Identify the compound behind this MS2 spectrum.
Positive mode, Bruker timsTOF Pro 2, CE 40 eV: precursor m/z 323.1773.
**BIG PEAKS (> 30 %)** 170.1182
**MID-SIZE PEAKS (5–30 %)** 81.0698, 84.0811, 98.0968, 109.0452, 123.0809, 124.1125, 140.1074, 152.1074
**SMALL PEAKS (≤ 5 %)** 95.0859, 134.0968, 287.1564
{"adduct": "[M+H]+", "formula": "C17H23FN2O3", "groups": "carboxylic acid; amide; tertiary amine; benzene ring; piperidine; aryl fluoride", "smiles": "O=C(O)CCC1CCCCN1CC(=O)NCc1ccc(F)cc1"}
